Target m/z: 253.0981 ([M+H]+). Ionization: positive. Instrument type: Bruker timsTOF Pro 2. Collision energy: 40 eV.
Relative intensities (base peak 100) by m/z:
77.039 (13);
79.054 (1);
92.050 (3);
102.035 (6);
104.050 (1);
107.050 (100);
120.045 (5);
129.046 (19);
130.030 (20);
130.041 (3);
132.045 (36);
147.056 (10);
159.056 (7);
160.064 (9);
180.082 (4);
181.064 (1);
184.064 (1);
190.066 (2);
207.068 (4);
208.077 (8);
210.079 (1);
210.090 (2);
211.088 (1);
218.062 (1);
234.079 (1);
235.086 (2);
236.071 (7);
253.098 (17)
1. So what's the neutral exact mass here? 252.0899
2. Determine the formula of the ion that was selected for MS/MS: C15H13N2O2+
3. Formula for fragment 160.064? C9H8N2O+
4. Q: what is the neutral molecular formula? C15H12N2O2
5. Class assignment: Diazanaphthalenes
6. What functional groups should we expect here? phenol, benzene ring, pyrimidine
7. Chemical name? 2-(4-hydroxybenzyl)quinazolin-4(3H)-one
8. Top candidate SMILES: c1ccc2c(=O)[nH]c(Cc3ccc(O)cc3)nc2c1
9. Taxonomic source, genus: Isaria
